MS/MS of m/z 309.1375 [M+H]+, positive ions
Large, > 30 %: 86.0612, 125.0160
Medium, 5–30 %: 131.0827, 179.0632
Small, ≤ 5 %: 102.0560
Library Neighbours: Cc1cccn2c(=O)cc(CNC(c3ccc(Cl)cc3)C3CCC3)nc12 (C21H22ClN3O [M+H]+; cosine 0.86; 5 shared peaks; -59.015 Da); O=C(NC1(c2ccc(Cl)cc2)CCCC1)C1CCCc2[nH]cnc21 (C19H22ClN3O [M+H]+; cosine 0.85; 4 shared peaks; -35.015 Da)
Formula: C16H21ClN2O2
Fragments: 179.0632 C11H12Cl+, 131.0827 C5H11N2O2+, 125.0160 C7H6Cl+, 86.0612 C4H8NO+
Diagnostic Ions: 125.0160 = chlorobenzyl
Groups: amide; secondary amine; benzene ring; morpholine; aryl chloride
Smiles: O=C(NC1(c2ccc(Cl)cc2)CCCC1)C1CNCCO1
Name: N-[1-(4-chlorophenyl)cyclopentyl]morpholine-2-carboxamide
Instrument: Bruker timsTOF Pro 2
Collision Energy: 40 eV
